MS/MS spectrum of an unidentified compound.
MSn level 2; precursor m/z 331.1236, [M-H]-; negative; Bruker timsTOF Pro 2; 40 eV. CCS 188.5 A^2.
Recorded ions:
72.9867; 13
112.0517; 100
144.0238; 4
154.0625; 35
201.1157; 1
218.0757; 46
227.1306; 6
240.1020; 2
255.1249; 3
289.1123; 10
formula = C16H20N4O2S
smiles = CC(=O)NC(C)C(=O)Nc1nnc(C(C)(C)c2ccccc2)s1
name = 2-acetamido-N-[5-(2-phenylpropan-2-yl)-1,3,4-thiadiazol-2-yl]propanamide
